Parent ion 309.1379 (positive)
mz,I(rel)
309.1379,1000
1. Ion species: [M+H]+
2. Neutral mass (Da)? 308.1307
3. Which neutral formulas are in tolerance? C14H20N4O2S (-0.2 ppm), C14H26ClO3P (-0.6 ppm), C12H14F2N8 (-1.1 ppm), C9H15F3N8O (-4.8 ppm); 16 CHNOPSFCl formulas within 5 ppm
4. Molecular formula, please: C14H20N4O2S
5. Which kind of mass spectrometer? Orbitrap ID-X
6. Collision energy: NCE 20
